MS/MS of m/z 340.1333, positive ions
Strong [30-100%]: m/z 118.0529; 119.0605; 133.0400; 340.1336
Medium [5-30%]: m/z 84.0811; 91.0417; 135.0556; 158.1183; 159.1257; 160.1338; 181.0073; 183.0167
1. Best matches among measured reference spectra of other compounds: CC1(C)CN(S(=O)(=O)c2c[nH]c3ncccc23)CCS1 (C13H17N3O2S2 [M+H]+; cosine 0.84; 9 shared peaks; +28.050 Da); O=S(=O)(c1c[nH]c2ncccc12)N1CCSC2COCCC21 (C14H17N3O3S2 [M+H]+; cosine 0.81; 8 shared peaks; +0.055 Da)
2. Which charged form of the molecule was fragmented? [M+H]+
3. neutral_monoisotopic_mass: 339.1253
4. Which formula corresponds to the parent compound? C15H21N3O4S
5. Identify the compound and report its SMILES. COCC1CN(S(=O)(=O)c2c[nH]c3ncccc23)CC(C)(C)O1
6. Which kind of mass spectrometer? Bruker timsTOF Pro 2
7. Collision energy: stepped 20/40/60 eV
8. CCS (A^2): 186.6
